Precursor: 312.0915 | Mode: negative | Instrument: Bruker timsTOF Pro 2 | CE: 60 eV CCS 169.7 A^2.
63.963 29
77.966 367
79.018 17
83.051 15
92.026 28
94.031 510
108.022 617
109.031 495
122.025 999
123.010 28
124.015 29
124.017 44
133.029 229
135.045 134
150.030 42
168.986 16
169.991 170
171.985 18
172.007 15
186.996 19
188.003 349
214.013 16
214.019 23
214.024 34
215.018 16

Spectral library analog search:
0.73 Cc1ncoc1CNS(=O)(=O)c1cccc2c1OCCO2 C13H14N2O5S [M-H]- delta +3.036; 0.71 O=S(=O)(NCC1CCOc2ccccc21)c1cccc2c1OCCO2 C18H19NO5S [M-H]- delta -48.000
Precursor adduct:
[M-H]-
Formulas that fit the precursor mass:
C14H19NO5S (+1.2 ppm), C15H12FN5O2 (+4.1 ppm), C10H10F3N9 (-7.5 ppm); 46 CHNOPSFCl formulas within 10 ppm
What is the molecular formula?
C14H19NO5S
From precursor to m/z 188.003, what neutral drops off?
C8H12O
Which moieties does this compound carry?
alcohol, sulfonamide, benzene ring
Propose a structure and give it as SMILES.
O=S(=O)(NCC1CCCC1O)c1cccc2c1OCCO2
